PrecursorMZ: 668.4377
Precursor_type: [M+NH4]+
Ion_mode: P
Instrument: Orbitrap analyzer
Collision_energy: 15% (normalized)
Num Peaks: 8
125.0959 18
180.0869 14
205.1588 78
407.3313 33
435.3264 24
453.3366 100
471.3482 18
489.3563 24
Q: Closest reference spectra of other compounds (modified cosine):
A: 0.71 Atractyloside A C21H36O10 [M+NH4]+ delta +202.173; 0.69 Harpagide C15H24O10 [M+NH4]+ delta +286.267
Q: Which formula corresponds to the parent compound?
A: C36H58O10
Q: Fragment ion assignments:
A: 489.3563 C30H49O5+; 471.3482 C30H47O4+; 453.3366 C30H45O3+; 435.3264 C30H43O2+; 407.3313 C29H43O+; 205.1588 C14H21O+; 125.0959 C8H13O+
Q: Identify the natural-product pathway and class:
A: Terpenoids / Triterpenoids
Q: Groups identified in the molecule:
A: ester, alcohol, glycoside
Q: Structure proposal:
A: C1CC2C(C)(CO)C(O)C(O)CC2(C)C2CC=C3C4CC(C)(C)CCC4(C(=O)OC4OC(CO)C(O)C(O)C4O)CCC3(C)C12C
Q: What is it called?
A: Arjunglucoside II
Q: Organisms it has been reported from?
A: Combretum quadrangulare, Terminalia engleri and 5 more
